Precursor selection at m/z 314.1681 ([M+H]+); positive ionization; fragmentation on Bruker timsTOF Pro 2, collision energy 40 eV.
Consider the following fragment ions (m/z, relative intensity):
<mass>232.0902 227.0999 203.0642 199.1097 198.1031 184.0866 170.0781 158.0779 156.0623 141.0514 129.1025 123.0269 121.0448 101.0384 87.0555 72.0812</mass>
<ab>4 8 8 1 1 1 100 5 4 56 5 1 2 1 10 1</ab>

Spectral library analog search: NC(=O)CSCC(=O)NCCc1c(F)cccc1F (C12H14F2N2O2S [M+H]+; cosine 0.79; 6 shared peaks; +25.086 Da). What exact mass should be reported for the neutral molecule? 313.1602. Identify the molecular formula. C15H21F2N3O2. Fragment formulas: 170.0781 C9H10F2N+; 141.0514 C8H7F2+; 87.0555 C3H7N2O+. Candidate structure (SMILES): NC(=O)CN(CC(=O)NCCc1c(F)cccc1F)C(C)C.
